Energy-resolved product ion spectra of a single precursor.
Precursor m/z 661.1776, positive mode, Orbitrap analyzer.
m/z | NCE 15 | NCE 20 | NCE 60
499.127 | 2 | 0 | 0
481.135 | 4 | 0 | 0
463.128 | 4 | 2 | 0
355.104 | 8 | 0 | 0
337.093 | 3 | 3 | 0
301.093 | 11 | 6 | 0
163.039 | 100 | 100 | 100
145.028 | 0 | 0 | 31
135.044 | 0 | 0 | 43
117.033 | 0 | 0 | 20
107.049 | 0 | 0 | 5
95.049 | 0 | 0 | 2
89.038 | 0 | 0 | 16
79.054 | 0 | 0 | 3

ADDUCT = [M+H]+
FRAGMENTS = 301.093 C13H17O8+; 163.039 C9H7O3+; 145.028 C9H5O2+; 135.044 C8H7O2+; 117.033 C8H5O+; 89.038 C7H5+
FORMULA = C31H32O16
SMILES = CC(O)(CC(=O)O)CC(=O)OC1C(OC(=O)C=Cc2ccc(O)c(O)c2)CC(O)(C(=O)O)CC1OC(=O)C=Cc1ccc(O)c(O)c1
NAME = 4-O-(4-Carboxy-3-hydroxy-3-methylbutanoyl)-3,5-di-O-caffeoylquinic acid
